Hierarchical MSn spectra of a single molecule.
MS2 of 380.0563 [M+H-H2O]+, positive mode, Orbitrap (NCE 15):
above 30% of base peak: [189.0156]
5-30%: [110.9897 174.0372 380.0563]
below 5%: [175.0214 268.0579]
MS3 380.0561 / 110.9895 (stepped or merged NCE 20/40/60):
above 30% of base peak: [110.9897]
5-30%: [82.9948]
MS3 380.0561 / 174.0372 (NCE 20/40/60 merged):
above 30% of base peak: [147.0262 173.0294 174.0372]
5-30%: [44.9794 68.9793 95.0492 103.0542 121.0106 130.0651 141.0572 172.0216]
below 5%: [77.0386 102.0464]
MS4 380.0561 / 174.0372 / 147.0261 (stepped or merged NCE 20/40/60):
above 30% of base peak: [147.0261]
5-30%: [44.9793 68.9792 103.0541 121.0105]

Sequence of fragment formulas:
C18H13F3NO3S+, minus C8H5F3O3 gives C10H8NS+, minus CHN gives C9H7S+
1. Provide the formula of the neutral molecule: C18H14F3NO4S
2. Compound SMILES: O=C(NCC(O)c1ccc(-c2cccs2)o1)c1ccc(OC(F)(F)F)cc1
